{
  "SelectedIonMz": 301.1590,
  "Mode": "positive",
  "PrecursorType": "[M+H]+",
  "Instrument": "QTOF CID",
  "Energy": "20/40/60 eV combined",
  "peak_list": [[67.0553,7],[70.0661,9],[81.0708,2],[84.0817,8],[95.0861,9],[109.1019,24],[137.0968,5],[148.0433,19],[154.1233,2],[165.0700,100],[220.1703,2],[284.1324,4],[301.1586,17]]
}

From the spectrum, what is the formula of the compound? C14H24N2O3S
Structure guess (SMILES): NS(=O)(=O)CC1CCCN1C(=O)CC1CC2CCC1C2
What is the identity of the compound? [1-(2-{bicyclo[2.2.1]heptan-2-yl}acetyl)pyrrolidin-2-yl]methanesulfonamide
